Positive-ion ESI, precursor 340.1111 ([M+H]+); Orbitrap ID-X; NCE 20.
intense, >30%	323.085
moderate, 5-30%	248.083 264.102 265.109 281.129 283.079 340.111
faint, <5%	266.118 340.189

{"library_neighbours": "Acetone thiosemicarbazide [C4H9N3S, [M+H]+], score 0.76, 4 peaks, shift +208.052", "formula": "C18H17N3O2S", "neutral_losses": "H3N (ammonia) to 323.085", "groups": "methoxy; benzene ring; furan", "smiles": "COc1cc2c(-c3ccccc3)c(C)oc2cc1C=NNC(N)=S"}
